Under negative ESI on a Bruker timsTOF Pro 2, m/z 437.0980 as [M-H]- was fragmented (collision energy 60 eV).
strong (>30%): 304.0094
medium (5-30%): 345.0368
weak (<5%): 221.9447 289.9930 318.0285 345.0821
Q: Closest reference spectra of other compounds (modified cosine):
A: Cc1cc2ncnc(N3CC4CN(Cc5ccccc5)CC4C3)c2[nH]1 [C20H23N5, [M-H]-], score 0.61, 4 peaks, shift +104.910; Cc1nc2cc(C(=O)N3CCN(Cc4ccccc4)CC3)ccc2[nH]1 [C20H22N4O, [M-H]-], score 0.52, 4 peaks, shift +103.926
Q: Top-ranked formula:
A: C22H23BrN4O
Q: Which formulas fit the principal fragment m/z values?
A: 345.0368 C15H14BrN4O-, 304.0094 C13H11BrN3O-, 221.9447 C8H3BrN2O-
Q: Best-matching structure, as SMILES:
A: C1N(Cc2ccccc2)CCC12CCN(C(=O)c1c[nH]c3ncc(Br)cc13)C2
Q: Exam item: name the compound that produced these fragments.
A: 2-benzyl-7-{5-bromo-1H-pyrrolo[2,3-b]pyridine-3-carbonyl}-2,7-diazaspiro[4.4]nonane
